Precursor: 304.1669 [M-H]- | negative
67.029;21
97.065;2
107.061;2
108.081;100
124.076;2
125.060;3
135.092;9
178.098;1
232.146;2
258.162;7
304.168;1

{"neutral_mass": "305.1739", "formula": "C16H23N3O3", "precursor_ion": "C16H22N3O3-", "smiles": "O=C(NC1(C(=O)O)CCCCC1)c1ccnn1CC1CCC1", "instrument": "Bruker timsTOF Pro 2", "collision_energy": "40 eV", "ccs": "178.5"}
